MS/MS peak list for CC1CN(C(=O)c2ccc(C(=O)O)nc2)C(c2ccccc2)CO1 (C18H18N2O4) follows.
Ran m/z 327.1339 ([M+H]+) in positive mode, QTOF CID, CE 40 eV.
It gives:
84.045 <377>, 91.054 <87>, 103.054 <313>, 121.065 <999>, 127.055 <69>
154.065 <388>, 182.060 <496>, 204.103 <390>
Ion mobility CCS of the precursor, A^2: 174.3
